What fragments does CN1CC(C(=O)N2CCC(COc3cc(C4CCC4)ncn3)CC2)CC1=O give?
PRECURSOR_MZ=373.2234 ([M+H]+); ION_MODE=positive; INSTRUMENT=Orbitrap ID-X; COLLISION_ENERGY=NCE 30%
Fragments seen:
98.0964 94
151.0867 9
223.1444 100
